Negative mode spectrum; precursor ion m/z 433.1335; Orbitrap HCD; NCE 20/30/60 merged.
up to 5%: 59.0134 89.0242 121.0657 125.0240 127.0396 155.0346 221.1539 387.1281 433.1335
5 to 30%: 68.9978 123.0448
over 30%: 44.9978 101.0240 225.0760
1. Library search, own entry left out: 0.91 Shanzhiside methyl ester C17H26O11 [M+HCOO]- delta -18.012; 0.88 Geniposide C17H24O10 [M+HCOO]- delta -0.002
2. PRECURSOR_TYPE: [M+HCOO]-
3. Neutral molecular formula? C17H24O10
4. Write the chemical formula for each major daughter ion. 225.0760 C11H13O5-; 101.0240 C4H5O3-; 44.9978 CHO2-
5. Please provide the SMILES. COC(=O)C1=COC(OC2OC(CO)C(O)C(O)C2O)C2C(C)C(=O)CC12
6. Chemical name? 7-Ketologanin
